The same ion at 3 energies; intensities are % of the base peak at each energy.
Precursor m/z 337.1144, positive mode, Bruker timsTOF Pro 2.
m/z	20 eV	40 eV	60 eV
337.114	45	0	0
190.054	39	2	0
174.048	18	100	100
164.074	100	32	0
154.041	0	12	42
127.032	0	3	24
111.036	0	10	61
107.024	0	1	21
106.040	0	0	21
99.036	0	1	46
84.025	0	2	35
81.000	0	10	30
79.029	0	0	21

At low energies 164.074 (C6H14NO2S+) dominates the spectrum; 174.048 (C6H6F2N3O+) does so at high energies.
Determine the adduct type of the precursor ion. [M+H]+. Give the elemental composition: C12H18F2N4O3S. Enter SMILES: CC1CN(C(=O)Nc2cnn(CC(F)F)c2)CCS(=O)(=O)C1.
